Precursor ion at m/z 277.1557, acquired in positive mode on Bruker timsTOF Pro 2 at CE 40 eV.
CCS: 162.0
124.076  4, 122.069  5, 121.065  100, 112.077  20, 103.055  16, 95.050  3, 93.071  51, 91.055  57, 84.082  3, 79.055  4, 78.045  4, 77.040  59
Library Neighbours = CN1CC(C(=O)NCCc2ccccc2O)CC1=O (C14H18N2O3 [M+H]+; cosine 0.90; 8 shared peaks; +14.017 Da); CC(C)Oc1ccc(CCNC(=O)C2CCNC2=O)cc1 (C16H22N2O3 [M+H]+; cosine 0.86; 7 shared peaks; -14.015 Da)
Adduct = [M+H]+
Formula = C15H20N2O3
Smiles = N1(C(=O)C2(C)CCC(=O)NC2)CCCc2occc2C1
